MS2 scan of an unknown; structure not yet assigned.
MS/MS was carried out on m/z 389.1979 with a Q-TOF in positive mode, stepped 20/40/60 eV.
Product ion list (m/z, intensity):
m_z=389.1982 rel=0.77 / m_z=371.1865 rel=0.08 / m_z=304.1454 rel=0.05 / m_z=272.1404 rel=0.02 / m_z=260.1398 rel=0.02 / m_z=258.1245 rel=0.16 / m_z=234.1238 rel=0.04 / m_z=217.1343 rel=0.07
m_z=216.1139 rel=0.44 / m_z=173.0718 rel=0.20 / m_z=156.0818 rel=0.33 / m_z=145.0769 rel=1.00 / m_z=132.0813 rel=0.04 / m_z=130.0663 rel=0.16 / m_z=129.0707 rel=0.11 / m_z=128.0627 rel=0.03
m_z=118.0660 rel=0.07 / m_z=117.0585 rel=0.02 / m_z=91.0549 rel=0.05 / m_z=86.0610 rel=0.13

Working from [M+H]+: M = 389.1979 - 1.0073 = 388.1906 Da.
Entry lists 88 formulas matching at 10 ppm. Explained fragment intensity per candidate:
C20H25FN4O3 -1.1 ppm, 96%
C14H26FN8O2P +1.5 ppm, 98%
C23H24N4O2 +1.8 ppm, 100%
C13H22F2N10O2 +2.8 ppm, 100%
C13H25FN10OS -2.9 ppm, 96%
Coverage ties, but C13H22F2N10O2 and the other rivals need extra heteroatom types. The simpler C23H24N4O2 is right (+1.8 ppm; RDBE 14).
Here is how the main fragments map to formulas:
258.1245 C14H16N3O2+, loss of C9H9N
216.1139 C12H14N3O+, loss of C11H11NO
173.0718 C10H9N2O+, loss of C13H16N2O
156.0818 C11H10N+, loss of C12H15N3O2
145.0769 C9H9N2+, loss of C14H16N2O2
130.0663 C9H8N+, loss of C14H17N3O2; indolylmethyl (quinolinium)
86.0610 C4H8NO+, loss of C19H17N3O
Each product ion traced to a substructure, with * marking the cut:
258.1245 *C1COCCN1C(=O)Cc1nn(C)c2ccccc12
216.1139 *CCN(*)C(=O)Cc1nn(C)c2ccccc12
173.0718 *C(=O)Cc1nn(C)c2ccccc12
156.0818 *CC(*)Cc1c[nH]c2ccccc12
Assigned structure Cn1nc(CC(=O)N2CCOCC2Cc2c[nH]c3ccccc23)c2ccccc21; molecular formula C23H24N4O2.
